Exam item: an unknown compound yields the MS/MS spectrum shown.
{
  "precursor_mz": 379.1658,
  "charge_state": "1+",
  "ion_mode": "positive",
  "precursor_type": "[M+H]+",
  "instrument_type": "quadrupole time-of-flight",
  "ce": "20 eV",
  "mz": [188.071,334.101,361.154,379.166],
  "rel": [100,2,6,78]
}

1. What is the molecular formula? C22H22N2O4
2. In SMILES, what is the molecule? O=C(O)C1CN(C(=O)c2ccc(N3CCCC3=O)cc2)CC1c1ccccc1
